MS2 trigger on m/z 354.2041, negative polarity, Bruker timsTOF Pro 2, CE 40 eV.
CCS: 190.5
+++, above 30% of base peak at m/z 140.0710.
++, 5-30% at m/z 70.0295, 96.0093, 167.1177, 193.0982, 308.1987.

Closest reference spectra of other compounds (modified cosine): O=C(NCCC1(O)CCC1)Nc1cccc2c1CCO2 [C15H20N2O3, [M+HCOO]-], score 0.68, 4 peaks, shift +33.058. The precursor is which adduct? [M+HCOO]-. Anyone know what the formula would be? C16H27N3O3. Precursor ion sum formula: C17H28N3O5-. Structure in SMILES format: CCC(CC)c1cc(CNC(=O)NC2CCCCC2O)on1.
